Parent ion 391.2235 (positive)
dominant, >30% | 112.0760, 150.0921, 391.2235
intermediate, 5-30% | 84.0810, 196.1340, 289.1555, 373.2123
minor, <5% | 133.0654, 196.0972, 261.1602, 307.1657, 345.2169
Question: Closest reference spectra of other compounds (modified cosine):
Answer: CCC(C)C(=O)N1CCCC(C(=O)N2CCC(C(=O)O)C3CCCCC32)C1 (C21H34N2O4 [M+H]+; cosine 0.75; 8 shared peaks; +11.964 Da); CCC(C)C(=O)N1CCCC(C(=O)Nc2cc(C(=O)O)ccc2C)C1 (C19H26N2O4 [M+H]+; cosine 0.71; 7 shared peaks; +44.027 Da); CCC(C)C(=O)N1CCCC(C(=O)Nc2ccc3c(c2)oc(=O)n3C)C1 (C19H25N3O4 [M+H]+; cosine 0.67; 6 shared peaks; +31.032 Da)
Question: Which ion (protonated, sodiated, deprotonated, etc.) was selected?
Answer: [M+H]+
Question: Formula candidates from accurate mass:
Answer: C22H26N6O (-1.5 ppm), C21H30N2O5 (+1.9 ppm), C16H31ClN6O3 (+4.1 ppm); 63 CHNOPSFCl formulas within 10 ppm
Question: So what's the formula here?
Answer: C21H30N2O5
Question: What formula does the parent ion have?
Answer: C21H31N2O5+
Question: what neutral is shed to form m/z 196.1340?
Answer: C10H13NO3
Question: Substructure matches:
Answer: carboxylic acid; amide; benzene ring; piperidine
Question: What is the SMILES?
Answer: CC(C)(C)C(=O)N1CCC(C(=O)NC(C)(COc2ccccc2)C(=O)O)CC1
Question: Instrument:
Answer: Bruker timsTOF Pro 2
Question: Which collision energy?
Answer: 20/40/60 eV combined
Question: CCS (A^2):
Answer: 191.3
